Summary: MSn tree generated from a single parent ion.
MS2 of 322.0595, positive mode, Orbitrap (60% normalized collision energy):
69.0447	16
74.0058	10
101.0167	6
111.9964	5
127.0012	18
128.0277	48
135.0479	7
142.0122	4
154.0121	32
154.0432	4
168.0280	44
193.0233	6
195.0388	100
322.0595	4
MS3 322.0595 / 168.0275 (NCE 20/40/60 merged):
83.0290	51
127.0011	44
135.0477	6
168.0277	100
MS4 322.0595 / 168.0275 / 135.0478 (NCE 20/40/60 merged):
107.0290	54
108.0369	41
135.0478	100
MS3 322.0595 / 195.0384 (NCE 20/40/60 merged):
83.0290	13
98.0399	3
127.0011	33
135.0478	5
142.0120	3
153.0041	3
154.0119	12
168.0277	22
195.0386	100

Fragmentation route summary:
C13H13FN5S2+, minus C4H5N3S gives C9H8FN2S+
Adduct: [M+H]+
Formula: C13H12FN5S2
Smiles: Fc1ccc2nc(N3CCN(c4cnsn4)CC3)sc2c1
